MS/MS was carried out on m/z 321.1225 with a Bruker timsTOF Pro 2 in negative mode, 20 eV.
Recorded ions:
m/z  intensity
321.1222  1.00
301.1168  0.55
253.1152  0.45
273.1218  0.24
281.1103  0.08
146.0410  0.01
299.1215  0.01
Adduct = [M-H]-
Formula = C17H17F3N2O
Smiles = O=C(NC1(C(F)F)CCCCC1)c1cnc2c(F)cccc2c1
